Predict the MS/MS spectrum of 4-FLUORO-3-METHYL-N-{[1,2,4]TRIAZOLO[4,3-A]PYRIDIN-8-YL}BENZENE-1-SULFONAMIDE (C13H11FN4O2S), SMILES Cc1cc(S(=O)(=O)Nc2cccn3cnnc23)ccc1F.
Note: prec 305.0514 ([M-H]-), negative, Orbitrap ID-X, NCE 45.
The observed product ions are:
93.0199 8
97.0110 2
105.0326 11
109.0452 42
121.0651 3
125.0402 6
132.0434 14
133.0511 68
152.0292 17
173.0068 100
181.0684 3
189.0016 16
189.0822 36
237.0127 4
239.0730 6
241.0883 9
305.0503 75
